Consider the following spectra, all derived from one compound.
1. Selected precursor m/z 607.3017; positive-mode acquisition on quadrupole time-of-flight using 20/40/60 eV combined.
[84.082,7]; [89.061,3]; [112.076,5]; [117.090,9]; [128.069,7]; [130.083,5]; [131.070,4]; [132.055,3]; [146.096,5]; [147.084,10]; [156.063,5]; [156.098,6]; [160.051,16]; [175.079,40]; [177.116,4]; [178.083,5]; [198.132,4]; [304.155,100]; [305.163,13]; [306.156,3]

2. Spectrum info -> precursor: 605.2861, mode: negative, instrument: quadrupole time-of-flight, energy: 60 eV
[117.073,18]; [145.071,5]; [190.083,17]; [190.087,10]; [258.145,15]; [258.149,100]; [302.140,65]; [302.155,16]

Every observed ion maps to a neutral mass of 303.1472 from 607.3017 as [2M+H]+, 303.1467 from 605.2861 as [2M-H]-.
Formula: C17H21NO4
Fragments: from the [2M+H]+ precursor, 304.155 C17H22NO4+, 160.051 C10H8O2+, 128.069 C6H10NO2+, 117.090 C6H13O2+, 84.082 C5H10N+
Smiles: C1CC(C)(C(=O)O)CN1C(=O)C1CC1c1cccc(OC)c1
Name: 1-[2-(3-methoxyphenyl)cyclopropanecarbonyl]-3-methylpyrrolidine-3-carboxylic acid
